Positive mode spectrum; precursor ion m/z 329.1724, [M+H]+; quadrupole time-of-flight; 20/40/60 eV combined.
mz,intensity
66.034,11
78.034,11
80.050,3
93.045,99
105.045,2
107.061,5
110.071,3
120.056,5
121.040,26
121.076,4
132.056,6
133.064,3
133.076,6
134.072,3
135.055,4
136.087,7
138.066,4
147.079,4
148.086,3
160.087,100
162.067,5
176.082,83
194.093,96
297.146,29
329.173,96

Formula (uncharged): C16H20N6O2
Annotated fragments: 297.146 C15H17N6O+; 194.093 C9H12N3O2+; 176.082 C9H10N3O+; 160.087 C9H10N3+; 93.045 C5H5N2+
Observed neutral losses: CH4O (methanol) to 297.146
Groups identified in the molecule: amide; methoxy; pyrrolidine
Elucidated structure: COC1CC(c2nc(C3CC3)n[nH]2)N(C(=O)c2cnc(C)cn2)C1
Compound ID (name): 2-[(2S,4R)-2-(3-cyclopropyl-1H-1,2,4-triazol-5-yl)-4-methoxypyrrolidine-1-carbonyl]-5-methylpyrazine
